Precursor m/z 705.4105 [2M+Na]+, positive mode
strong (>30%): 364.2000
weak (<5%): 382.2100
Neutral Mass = 341.2103
Formula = C20H27N3O2
Fragments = 364.2000 C20H27N3NaO2+
Instrument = Bruker timsTOF Pro 2
Collision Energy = 40 eV
Ccs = 273.8
